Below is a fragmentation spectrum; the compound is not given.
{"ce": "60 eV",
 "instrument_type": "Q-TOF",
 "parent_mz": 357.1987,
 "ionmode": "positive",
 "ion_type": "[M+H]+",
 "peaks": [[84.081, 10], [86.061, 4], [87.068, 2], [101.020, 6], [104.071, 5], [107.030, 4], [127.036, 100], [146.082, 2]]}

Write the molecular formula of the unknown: C18H26F2N2O3. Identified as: 2-({4-[(2,3-difluorophenyl)methyl]-6,6-dimethylmorpholin-2-yl}methoxy)-N,N-dimethylacetamide. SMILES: CN(C)C(=O)COCC1CN(Cc2cccc(F)c2F)CC(C)(C)O1.
